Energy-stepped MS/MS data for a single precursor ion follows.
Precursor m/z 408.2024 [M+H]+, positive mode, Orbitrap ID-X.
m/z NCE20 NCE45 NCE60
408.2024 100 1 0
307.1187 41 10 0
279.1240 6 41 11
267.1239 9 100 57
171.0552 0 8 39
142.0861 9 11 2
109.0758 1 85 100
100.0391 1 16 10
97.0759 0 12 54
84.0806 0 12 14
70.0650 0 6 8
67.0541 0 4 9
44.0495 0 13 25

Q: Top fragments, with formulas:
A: 307.1187 C17H15N4O2+; 279.1240 C16H15N4O+; 267.1239 C15H15N4O+; 171.0552 C10H7N2O+; 142.0861 C7H12NO2+; 100.0391 C4H6NO2+; 97.0759 C5H9N2+; 84.0806 C5H10N+
Q: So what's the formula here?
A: C22H25N5O3
Q: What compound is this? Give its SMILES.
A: C1CCC(CNC(=O)Cn2c(-n3nc(C)cc3C)nc(-c3ccccc3)cc2=O)O1
